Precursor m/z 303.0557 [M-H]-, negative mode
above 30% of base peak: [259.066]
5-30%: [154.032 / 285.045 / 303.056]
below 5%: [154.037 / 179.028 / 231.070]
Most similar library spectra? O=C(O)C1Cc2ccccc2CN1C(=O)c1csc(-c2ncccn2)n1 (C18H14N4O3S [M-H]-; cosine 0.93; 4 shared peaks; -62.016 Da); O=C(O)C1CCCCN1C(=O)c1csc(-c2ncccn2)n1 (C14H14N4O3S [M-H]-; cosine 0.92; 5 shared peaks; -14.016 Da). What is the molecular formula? C13H12N4O3S. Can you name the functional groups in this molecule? carboxylic acid; amide; pyrrolidine; thiazole. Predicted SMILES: O=C(O)C1CCCN1C(=O)c1csc(-c2cnccn2)n1. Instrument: Bruker timsTOF Pro 2. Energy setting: 20 eV. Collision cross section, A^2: 238.5.
